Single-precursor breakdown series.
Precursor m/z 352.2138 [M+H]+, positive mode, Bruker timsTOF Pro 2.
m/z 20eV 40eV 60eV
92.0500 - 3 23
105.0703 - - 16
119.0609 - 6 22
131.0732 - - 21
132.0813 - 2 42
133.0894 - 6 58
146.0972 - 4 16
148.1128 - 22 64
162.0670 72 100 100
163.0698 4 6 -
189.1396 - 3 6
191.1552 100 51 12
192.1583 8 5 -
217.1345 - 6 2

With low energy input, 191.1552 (C12H19N2+) is the prominent product ion; with high energy input, 162.0670 (C8H8N3O+) is.
Formula: C20H25N5O
Smiles: Cc1cccc(N2CCN(C(=O)Nc3ccc(C4CC4)nn3)CC2)c1C
Name: N-(6-cyclopropylpyridazin-3-yl)-4-(2,3-dimethylphenyl)piperazine-1-carboxamide
